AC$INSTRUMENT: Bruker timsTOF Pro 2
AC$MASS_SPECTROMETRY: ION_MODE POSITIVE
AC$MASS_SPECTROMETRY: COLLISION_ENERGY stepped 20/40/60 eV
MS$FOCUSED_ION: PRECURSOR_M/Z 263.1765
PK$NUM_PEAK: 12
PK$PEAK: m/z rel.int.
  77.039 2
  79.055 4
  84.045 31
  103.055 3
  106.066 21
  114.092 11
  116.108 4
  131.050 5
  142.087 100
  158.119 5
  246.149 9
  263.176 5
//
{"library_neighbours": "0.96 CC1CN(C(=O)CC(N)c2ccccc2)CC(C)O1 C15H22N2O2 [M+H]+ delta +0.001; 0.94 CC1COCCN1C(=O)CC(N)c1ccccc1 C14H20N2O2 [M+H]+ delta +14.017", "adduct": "[M+H]+", "candidate_formulas": "C8H22N8S (+1.6 ppm), C14H27ClO2 (-2.8 ppm), C15H22N2O2 (+4.2 ppm), C10H20F2N6 (-9.6 ppm); 8 CHNOPSFCl formulas within 10 ppm", "formula": "C15H22N2O2", "groups": "amide; primary amine; benzene ring; morpholine", "smiles": "CC1CN(C(=O)CC(N)c2ccccc2)C(C)CO1", "name": "3-amino-1-(2,5-dimethylmorpholin-4-yl)-3-phenylpropan-1-one"}
